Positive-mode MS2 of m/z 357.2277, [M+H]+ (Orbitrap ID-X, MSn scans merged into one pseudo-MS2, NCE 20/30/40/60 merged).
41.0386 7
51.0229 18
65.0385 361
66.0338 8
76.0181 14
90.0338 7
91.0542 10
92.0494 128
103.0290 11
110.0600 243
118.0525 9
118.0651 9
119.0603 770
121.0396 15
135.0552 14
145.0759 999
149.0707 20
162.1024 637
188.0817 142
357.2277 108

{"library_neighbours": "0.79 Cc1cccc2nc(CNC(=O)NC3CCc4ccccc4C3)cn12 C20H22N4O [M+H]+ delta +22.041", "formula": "C20H28N4O2", "fragments": "162.1024 C9H12N3+, 145.0759 C9H9N2+, 119.0603 C7H7N2+", "smiles": "Cc1ccc2nc(CNC(=O)NC3CCC4(CCOCC4)CC3)cn2c1"}
